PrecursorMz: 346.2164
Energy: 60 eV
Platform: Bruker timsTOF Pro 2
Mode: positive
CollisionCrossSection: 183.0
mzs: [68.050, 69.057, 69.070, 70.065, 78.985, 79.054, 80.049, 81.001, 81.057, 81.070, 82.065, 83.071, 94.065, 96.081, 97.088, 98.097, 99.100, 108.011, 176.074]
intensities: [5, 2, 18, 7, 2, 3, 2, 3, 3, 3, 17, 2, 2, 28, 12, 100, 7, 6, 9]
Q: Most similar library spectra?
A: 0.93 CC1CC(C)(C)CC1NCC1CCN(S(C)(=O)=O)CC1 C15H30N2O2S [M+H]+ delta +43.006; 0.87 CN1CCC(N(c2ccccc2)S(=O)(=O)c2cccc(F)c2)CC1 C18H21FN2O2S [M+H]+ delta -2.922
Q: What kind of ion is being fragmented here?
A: [M+H]+
Q: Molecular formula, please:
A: C16H31N3O3S
Q: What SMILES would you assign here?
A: CC1CN(S(C)(=O)=O)CCC1NC(=O)NC1CCCCCCC1
Q: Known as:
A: 1-cyclooctyl-3-(1-methanesulfonyl-3-methylpiperidin-4-yl)urea
